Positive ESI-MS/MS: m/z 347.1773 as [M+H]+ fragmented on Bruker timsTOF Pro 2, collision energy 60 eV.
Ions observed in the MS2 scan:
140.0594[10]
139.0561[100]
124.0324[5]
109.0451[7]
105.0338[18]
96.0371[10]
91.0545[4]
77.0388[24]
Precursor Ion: C19H24FN2O3+
Fragments: 139.0561 C8H8FO+, 109.0451 C7H6F+, 105.0338 C7H5O+, 96.0371 C6H5F+, 77.0388 C6H5+
Formula: C19H23FN2O3
Rdbe: 9
Smiles: COc1ccc(CN2CCC(NC(=O)c3ccc(C)o3)CC2)cc1F
